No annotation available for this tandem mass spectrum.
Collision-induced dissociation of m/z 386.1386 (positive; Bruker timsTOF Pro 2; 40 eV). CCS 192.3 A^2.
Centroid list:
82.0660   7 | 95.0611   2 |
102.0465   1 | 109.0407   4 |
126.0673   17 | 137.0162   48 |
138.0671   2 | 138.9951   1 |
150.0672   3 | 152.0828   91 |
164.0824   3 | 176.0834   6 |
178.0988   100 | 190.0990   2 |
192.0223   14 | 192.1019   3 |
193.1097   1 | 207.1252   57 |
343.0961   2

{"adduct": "[M+H]+", "neutral_mass": "385.1306", "precursor_ion": "C19H21ClN5O2+", "fragments": "192.0223 C10H7ClNO+, 126.0673 C5H8N3O+, 82.0660 C5H8N+", "formula": "C19H20ClN5O2", "smiles": "O(C)c1ccnc(N2CCN(Cc3ncc(-c4ccccc4Cl)o3)CC2)n1"}
